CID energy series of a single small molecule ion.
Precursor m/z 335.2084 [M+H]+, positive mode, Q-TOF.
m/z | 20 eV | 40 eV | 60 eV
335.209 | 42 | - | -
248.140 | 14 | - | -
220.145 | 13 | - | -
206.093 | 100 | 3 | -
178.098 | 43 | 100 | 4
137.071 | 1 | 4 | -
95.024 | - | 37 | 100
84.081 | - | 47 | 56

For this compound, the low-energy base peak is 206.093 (C10H12N3O2+) and the high-energy base peak is 95.024 (C4H3N2O+).
Question: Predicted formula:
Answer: C17H26N4O3
Question: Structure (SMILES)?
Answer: CC(C)n1nccc1C(=O)N1CCCCC1C(=O)N1CCOCC1
